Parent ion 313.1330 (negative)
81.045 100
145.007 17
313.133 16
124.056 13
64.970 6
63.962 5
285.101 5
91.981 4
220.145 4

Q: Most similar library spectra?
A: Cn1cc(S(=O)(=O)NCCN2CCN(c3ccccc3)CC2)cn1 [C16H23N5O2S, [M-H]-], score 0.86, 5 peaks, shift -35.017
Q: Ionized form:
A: [M-H]-
Q: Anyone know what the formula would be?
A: C13H22N4O3S
Q: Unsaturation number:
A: 5
Q: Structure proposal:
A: Cn1cc(S(=O)(=O)NCC2(N3CCOCC3)CCC2)cn1
Q: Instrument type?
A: Orbitrap ID-X
Q: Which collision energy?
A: NCE 45%
